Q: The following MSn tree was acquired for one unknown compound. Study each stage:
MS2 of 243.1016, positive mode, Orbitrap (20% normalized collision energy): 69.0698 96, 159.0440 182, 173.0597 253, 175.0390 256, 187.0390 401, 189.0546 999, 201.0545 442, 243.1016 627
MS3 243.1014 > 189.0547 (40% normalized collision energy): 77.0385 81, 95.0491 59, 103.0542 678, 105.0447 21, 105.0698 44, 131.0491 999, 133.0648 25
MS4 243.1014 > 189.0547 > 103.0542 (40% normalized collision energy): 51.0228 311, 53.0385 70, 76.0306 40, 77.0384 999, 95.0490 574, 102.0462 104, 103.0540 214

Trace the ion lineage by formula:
C15H15O3+ -(C4H6)-> C11H9O3+ -(C3H2O3)-> C8H7+
adduct: [M+H-H2O]+
formula: C15H16O4
class: Phenylpropanoids and polyketides > Coumarins and derivatives
smiles: O(C)c1ccc2ccc(=O)oc2c1CC=C(C)CO
name: Micromarin F
reported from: Micromelum minutum
